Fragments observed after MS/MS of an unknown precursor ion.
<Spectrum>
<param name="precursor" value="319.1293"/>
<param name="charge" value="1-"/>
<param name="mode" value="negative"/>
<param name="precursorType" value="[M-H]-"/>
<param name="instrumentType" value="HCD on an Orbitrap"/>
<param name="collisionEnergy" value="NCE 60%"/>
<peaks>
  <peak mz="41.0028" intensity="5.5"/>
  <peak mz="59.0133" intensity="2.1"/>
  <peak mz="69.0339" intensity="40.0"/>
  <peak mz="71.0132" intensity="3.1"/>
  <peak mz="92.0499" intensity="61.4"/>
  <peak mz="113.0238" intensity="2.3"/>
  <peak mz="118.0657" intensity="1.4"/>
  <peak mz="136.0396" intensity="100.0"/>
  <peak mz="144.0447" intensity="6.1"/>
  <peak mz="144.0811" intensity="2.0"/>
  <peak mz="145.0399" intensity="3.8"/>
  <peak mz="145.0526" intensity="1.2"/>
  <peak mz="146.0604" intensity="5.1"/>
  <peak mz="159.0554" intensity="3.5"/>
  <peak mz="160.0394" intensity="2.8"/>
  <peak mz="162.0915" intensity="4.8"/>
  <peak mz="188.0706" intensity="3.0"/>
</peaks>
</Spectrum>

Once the [M-H]- adduct is accounted for, M = 319.1293 + 1.0073 = 320.1366 Da.
Accurate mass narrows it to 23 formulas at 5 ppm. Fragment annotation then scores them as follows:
C10H21N6O4P +1.2 ppm, 94%
C16H20N2O5 -2.0 ppm, 100%
C9H17FN8O4 +2.8 ppm, 94%
Formula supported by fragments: C16H20N2O5, -2.0 ppm, RDBE 8.
Interpreting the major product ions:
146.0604 C9H8NO-, loss of C7H11NO4
144.0447 C9H6NO-, loss of C7H13NO4
92.0499 C6H6N-, loss of C10H13NO5
69.0339 C4H5O-, loss of C12H14N2O4
41.0028 C2HO-, loss of C14H18N2O4
Fragments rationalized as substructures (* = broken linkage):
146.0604 *CCC(=O)Nc1ccccc1*
144.0447 *CCC(=O)Nc1ccccc1*
92.0499 *Nc1ccccc1*
Compound: O=C(O)CCCC(=O)Nc1ccccc1C(=O)N1CCOCC1; Formula: C16H20N2O5
